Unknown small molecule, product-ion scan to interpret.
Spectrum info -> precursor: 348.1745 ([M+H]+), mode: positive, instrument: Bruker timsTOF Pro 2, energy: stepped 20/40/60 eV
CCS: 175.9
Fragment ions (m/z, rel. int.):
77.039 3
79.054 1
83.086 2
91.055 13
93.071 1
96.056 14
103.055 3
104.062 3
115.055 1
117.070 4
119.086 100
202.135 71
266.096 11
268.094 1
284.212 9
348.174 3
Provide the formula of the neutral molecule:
C18H25N3O2S
Library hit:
4-cyclohexyl-3-[(3,5-dimethylphenyl)methanesulfonyl]-5-methyl-4H-1,2,4-triazole
Molecular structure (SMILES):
Cc1cc(C)cc(CS(=O)(=O)c2nnc(C)n2C2CCCCC2)c1
